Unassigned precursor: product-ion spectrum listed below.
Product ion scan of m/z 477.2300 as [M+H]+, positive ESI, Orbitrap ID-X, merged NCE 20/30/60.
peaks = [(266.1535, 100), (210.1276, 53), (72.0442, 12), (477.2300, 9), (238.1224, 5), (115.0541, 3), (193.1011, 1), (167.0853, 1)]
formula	C29H33ClN2O2
name	loperamide
smiles	CN(C)C(=O)C(CCN1CCC(O)(c2ccc(Cl)cc2)CC1)(c1ccccc1)c1ccccc1
